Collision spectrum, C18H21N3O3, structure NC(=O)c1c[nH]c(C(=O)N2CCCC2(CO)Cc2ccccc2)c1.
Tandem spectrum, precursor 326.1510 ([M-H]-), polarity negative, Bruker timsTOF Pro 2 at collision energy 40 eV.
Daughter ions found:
326.153 48
234.088 15
218.094 30
178.062 19
152.046 86
109.041 100
108.033 30
66.035 25
